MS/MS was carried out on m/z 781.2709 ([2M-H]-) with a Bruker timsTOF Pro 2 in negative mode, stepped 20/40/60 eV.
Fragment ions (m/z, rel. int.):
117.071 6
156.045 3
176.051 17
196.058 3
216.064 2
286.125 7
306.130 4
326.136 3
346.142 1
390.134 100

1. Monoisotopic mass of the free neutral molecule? 391.1395
2. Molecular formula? C21H20F3NO3
3. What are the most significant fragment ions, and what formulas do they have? 306.130 C20H17FNO-, 176.051 C10H7FNO-, 117.071 C9H9-
4. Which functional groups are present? carboxylic acid, amide, benzene ring, pyrrolidine, trifluoromethyl
5. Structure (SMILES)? O=C(O)C1CN(C(=O)c2ccccc2CCC(F)(F)F)CC1c1ccccc1
6. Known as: rac-(3R,4S)-4-phenyl-1-[2-(3,3,3-trifluoropropyl)benzoyl]pyrrolidine-3-carboxylic acid
